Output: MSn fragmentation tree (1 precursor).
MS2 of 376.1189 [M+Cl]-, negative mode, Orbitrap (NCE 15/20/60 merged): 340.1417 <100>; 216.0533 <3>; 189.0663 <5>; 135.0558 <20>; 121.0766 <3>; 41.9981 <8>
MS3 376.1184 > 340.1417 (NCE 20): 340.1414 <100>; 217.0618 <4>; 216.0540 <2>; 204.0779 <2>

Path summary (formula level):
C17H19ClN5O3- -(ClH)-> C17H18N5O3-
Q: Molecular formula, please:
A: C17H19N5O3
Q: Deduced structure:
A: c1cnn(C)c1C1C(C(=O)Nc2cccc(C(N)=O)c2)CC(=O)N1C
